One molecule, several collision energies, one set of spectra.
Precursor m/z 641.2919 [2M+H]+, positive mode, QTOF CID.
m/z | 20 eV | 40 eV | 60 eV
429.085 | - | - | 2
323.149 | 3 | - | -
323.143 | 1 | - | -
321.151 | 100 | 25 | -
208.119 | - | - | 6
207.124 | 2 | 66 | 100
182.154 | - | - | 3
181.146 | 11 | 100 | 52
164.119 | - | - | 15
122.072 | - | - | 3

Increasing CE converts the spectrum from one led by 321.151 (C14H21N6OS+) to one led by 207.124 (C10H15N4O+).
Molecular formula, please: C14H20N6OS. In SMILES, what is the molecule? Cc1csc(NC(=O)NCCCc2nnc3n2CCCC3)n1.
